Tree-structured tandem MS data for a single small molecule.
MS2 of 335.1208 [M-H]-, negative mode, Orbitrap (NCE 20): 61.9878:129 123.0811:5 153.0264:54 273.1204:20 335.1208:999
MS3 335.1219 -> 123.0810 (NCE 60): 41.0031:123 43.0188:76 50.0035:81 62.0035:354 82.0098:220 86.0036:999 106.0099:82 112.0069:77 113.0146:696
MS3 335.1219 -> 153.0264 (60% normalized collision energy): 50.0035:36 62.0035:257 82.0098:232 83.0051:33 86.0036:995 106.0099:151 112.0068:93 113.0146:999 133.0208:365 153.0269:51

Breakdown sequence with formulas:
C17H17F2N2O3- -(C9H6F2N2O2)-> C8H11O-
C17H17F2N2O3- -(C10H14O3)-> C7H3F2N2-
{"formula": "C17H18F2N2O3", "smiles": "N#Cc1cc(F)c(N2CCC(C3CCC(C(=O)O)O3)CC2)c(F)c1"}
